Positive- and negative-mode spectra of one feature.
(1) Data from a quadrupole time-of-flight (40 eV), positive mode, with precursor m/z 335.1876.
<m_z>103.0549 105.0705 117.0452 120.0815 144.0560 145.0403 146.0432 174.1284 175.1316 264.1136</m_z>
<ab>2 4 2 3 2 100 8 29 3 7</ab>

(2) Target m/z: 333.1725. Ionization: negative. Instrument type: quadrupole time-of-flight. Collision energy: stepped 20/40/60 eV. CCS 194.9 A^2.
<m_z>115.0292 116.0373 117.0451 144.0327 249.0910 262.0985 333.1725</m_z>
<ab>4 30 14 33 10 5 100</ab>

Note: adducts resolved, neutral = 334.1803 from 335.1876 as [M+H]+; 334.1798 from 333.1725 as [M-H]-.
1. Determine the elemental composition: C20H22N4O
2. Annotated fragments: from the [M-H]- precursor, 262.0985 C16H12N3O-, 249.0910 C15H11N3O-, 144.0327 C8H4N2O-, 117.0451 C7H5N2-, 116.0373 C7H4N2-
3. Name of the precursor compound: N-[1-phenyl-2-(pyrrolidin-1-yl)ethyl]-1H-pyrrolo[2,3-b]pyridine-3-carboxamide
4. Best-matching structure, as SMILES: c1cccc(C(CN2CCCC2)NC(=O)c2c[nH]c3ncccc23)c1
